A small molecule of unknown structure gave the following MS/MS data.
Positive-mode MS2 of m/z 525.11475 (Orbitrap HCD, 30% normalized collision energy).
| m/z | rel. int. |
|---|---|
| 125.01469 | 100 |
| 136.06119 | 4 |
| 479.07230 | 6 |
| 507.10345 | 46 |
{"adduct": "[M+H]+", "neutral_mass": "524.1074", "precursor_ion": "C23H21ClF3N4O5+", "fragments": "507.10345 C23H19ClF3N4O4+; 479.07230 C21H15ClF3N4O4+", "neutral_losses": "H2O (water) to 507.10345", "formula": "C23H20ClF3N4O5", "rdbe": "14", "class": "Imidazopyrimidines / Purines and purine derivatives", "groups": "alcohol, benzene ring, imidazole, pyrimidine, trifluoromethyl, aryl chloride", "smiles": "Cn1c(=O)n(CCCO)c(=O)c2c1nc(Oc1cccc(OC(F)(F)F)c1)n2Cc1ccc(Cl)cc1"}
